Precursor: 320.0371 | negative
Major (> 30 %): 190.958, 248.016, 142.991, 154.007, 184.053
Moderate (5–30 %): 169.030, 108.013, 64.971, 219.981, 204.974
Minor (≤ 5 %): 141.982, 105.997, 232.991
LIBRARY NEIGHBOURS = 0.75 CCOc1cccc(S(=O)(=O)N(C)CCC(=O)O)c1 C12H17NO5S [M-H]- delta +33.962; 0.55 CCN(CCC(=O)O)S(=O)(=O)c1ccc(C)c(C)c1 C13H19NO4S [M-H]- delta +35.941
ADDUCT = [M-H]-
NEUTRAL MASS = 321.0438
FORMULA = C12H16ClNO5S
GROUPS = carboxylic acid; methoxy; sulfonamide; benzene ring; aryl chloride
SMILES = CCN(CCC(=O)O)S(=O)(=O)c1ccc(Cl)c(OC)c1
INSTRUMENT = Bruker timsTOF Pro 2
COLLISION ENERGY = 40 eV
CCS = 166.3
